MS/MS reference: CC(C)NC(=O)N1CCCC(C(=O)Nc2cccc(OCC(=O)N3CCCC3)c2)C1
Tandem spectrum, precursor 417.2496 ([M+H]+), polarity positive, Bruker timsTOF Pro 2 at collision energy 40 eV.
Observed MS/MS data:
strong (>30%): 84.0811 [C5H10N+] 112.0763 [C6H10NO+] 221.1289 [C12H17N2O2+]
medium (5-30%): 150.0555 [C8H8NO2+] 155.0815 [C7H11N2O2+] 197.1288 [C10H17N2O2+] 233.1290 [C13H17N2O2+] 247.1077 [C13H15N2O3+] 314.1865 [C18H24N3O2+] 332.1975 [C18H26N3O3+]
weak (<5%): 72.0813 [C4H10N+] 122.0605 [C7H8NO+]
Collision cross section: 198.1
